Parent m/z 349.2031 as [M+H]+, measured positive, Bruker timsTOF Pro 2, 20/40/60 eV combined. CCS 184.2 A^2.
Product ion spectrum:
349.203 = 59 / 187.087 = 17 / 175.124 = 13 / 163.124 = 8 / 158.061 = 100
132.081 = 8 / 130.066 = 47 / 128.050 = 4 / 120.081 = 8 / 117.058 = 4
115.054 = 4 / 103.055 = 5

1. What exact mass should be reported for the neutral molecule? 348.1950
2. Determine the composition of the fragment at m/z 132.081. C9H10N+
3. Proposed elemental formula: C21H24N4O
4. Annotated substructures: secondary amine, tertiary amine, benzene ring, pyridine, pyrrolidine
5. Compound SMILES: CN1CCC(CNCc2cc3ccccc3nc2O)C1c1cccnc1
